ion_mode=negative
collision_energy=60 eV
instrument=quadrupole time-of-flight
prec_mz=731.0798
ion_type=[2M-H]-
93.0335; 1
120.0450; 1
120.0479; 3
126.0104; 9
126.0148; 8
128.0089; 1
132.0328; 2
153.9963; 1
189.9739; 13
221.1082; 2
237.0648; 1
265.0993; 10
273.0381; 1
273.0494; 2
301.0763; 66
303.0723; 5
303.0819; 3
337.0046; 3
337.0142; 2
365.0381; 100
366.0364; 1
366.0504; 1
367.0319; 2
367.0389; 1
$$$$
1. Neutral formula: C16H15ClN2O4S
2. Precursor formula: C32H29Cl2N4O8S2-
3. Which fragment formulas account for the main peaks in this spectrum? 126.0104 C6H5ClN-
4. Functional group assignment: amide; sulfonamide; benzene ring; aryl chloride
5. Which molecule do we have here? 2-chloro-N-(3,4-dihydro-2H-1-benzopyran-4-yl)-4-sulfamoylbenzamide
6. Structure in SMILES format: NS(=O)(=O)c1ccc(C(=O)NC2CCOc3ccccc32)c(Cl)c1
